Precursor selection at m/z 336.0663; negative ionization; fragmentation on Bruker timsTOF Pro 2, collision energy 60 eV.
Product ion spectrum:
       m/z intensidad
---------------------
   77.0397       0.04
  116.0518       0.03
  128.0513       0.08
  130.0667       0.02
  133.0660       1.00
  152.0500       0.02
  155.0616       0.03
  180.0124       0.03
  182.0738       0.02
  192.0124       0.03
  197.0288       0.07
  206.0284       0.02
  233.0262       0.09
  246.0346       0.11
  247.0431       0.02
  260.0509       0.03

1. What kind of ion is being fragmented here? [M-H]-
2. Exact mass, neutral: 337.0732
3. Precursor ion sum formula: C14H14N3O5S-
4. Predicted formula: C14H15N3O5S
5. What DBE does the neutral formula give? 9
6. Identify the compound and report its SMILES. c1(NS(=O)(=O)c2cccc3c2OCCC3)cnn(C)c1C(=O)O
